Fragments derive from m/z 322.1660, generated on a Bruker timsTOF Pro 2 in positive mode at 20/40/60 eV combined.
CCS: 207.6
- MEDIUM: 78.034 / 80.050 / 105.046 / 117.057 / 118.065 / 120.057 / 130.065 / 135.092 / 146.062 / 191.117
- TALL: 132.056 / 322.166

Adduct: [M+H]+
Precursor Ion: C18H20N5O+
Formula: C18H19N5O
Name: 4-({[(2R,3S)-1-ethyl-5-oxo-2-(pyridin-3-yl)pyrrolidin-3-yl]methyl}amino)pyridine-3-carbonitrile
Smiles: CCN1C(=O)CC(CNc2ccncc2C#N)C1c1cccnc1
